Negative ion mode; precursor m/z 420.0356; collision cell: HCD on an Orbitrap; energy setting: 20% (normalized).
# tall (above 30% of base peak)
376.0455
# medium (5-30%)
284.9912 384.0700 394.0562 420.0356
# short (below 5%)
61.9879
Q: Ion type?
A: [M-H]-
Q: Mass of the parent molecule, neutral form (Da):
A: 421.0442
Q: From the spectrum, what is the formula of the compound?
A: C22H15NO4S2
Q: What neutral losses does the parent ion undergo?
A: CO2 (carbon dioxide) to 376.0455
Q: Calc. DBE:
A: 16
Q: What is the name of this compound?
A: Leukadherin-1
Q: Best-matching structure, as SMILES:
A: O=C(O)c1ccc(-c2ccc(C=C3SC(=S)N(Cc4ccccc4)C3=O)o2)cc1
